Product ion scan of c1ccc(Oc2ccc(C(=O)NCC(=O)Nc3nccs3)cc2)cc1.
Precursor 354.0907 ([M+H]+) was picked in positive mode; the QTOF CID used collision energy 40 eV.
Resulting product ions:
high at m/z 197.0608	101.0177.
mid at m/z 154.1231	141.0704.
low at m/z 189.0350	126.0924	115.0552	98.0966.
